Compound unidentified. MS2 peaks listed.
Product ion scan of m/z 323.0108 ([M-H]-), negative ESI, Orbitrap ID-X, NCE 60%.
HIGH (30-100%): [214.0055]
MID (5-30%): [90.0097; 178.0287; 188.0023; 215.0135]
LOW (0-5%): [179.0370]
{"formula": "C13H10Cl2N4O2", "smiles": "CCOC(=O)c1nn(-c2ccc(Cl)cc2Cl)c(N)c1C#N", "name": "ethyl 5-amino-4-cyano-1-(2,4-dichlorophenyl)-1H-pyrazole-3-carboxylate"}
